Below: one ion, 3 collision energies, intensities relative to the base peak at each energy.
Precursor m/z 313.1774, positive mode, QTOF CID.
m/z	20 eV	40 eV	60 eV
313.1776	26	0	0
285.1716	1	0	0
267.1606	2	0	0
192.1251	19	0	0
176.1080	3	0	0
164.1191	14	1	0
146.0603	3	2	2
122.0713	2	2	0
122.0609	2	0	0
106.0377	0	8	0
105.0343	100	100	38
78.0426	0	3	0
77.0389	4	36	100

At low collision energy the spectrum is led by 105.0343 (C7H5O+); at high energy, 77.0389 (C6H5+) takes over.
ADDUCT	[M+H]+
FRAGMENTS	192.1251 C9H14N5+, 105.0343 C7H5O+, 77.0389 C6H5+
FORMULA	C16H20N6O
SMILES	C(C#N)CCn1nnc(C(NC(=O)c2ccccc2)C(C)C)n1
